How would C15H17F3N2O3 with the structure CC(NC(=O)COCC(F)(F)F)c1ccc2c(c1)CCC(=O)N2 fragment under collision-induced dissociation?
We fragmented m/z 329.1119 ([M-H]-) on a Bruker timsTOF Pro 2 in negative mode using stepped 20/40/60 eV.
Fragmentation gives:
over 30%: 116.016 172.077 289.100 309.106 329.112
5 to 30%: 79.000 115.007 146.060 199.087 214.088 261.105 269.094
Ion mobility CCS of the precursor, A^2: 178.6
